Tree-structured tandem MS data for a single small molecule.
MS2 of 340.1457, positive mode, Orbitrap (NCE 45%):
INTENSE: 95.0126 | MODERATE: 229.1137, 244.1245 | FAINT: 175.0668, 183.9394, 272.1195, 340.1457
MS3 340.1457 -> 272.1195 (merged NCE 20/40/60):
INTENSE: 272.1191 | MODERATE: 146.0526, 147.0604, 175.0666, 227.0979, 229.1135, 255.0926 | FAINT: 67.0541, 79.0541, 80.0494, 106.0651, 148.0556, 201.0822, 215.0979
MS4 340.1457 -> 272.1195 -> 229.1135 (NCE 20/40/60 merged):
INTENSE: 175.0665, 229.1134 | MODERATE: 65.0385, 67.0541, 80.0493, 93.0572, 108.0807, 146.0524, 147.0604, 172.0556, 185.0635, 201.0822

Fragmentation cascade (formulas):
C19H19FN3O2+ -(C4H4O)-> C15H15FN3O+ -(CHNO)-> C14H14FN2+
{"adduct": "[M+H]+", "formula": "C19H18FN3O2", "name": "3-[3-(4-FLUOROPHENYL)-1H-PYRAZOL-5-YL]-1-(FURAN-3-CARBONYL)PIPERIDINE", "smiles": "O=C(c1ccoc1)N1CCCC(c2cc(-c3ccc(F)cc3)n[nH]2)C1"}
